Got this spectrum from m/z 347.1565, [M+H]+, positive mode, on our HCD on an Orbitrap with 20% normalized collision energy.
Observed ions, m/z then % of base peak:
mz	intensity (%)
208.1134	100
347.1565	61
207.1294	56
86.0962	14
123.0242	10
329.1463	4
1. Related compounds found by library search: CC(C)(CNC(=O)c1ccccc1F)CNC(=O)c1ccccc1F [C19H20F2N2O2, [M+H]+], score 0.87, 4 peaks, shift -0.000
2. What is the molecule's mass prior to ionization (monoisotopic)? 346.1493
3. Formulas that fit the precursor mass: C19H20F2N2O2 (-0.2 ppm), C24H23Cl (+1.1 ppm), C11H27FN4O3S2 (-4.7 ppm); 34 CHNOPSFCl formulas within 5 ppm
4. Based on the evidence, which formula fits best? C19H20F2N2O2
5. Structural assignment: CC(C)(CNC(=O)c1cccc(F)c1)CNC(=O)c1cccc(F)c1
